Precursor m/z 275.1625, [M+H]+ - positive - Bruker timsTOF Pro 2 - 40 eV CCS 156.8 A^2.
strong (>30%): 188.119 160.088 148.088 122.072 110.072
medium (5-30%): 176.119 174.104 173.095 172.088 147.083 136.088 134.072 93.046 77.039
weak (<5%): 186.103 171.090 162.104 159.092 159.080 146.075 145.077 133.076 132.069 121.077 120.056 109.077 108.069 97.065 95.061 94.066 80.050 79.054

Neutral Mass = 274.1542
Precursor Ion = C13H19N6O+
Fragments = 188.119 C11H14N3+; 172.088 C10H10N3+; 160.088 C9H10N3+; 148.088 C8H10N3+; 136.088 C7H10N3+; 122.072 C6H8N3+; 110.072 C5H8N3+; 93.046 C5H5N2+
Formula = C13H18N6O
Rdbe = 8
Groups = alcohol; aniline nitrogen; piperidine; pyrimidine
Smiles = Cc1ccnc(N2CCCC(O)(Cn3ccnn3)C2)n1
